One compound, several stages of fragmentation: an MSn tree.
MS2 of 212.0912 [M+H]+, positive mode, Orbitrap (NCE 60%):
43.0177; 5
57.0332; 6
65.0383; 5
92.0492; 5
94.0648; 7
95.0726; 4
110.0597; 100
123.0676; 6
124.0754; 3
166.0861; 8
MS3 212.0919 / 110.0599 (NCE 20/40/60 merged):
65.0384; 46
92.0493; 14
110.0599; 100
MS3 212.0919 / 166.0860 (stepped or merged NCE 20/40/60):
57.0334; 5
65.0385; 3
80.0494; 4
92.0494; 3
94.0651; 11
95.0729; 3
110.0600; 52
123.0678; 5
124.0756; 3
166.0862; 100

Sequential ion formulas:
C10H14NO4+, minus C4H6O3 gives C6H8NO+
C10H14NO4+, minus CH2O2 gives C9H12NO2+
Q: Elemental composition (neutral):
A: C10H13NO4
Q: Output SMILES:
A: Cc1cccc(=O)n1CC(C)(O)C(=O)O
